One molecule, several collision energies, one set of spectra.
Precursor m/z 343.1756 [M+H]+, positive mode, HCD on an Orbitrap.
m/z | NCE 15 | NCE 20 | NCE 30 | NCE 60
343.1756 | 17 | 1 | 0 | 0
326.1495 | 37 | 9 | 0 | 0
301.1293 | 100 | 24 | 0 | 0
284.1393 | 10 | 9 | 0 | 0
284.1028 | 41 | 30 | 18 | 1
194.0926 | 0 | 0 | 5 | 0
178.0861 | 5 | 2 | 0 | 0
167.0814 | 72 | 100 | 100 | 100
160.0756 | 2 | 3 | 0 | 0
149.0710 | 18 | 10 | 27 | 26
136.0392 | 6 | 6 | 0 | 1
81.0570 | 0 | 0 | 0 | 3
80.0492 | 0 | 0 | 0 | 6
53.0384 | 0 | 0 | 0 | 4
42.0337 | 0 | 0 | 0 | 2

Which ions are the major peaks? 326.1495 C18H20N3O3+; 301.1293 C15H17N4O3+; 284.1393 C16H18N3O2+; 284.1028 C15H14N3O3+; 149.0710 C8H9N2O+. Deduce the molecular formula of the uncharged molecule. C18H22N4O3. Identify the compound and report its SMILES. CC(C)Oc1ccc(NC(=O)c2cc(C3CC3)n(C)n2)cc1C(N)=O.
